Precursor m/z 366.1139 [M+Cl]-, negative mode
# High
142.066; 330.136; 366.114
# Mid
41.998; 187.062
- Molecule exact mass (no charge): 331.1433
- Which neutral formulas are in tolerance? C9H26N5O4PS (+0.6 ppm), C17H22N3O2P (-1.4 ppm), C18H22ClN3O (-1.9 ppm), C19H17N5O (+3.6 ppm), C11H18F5N5O (+4.1 ppm); 21 CHNOPSFCl formulas within 5 ppm
- Give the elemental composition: C19H17N5O
- Major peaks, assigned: 330.136 C19H16N5O-, 187.062 C9H7N4O-, 142.066 C10H8N-, 41.998 CNO-
- Any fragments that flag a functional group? 41.998 = cyanate
- Anyone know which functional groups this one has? urea; benzene ring; pyridine
- What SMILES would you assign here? O=C(NCCc1nnc2ccccn12)Nc1cccc2ccccc12
- Which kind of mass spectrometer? Orbitrap ID-X, MSn scans merged into one pseudo-MS2
- Collision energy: merged NCE 15/20/40/60
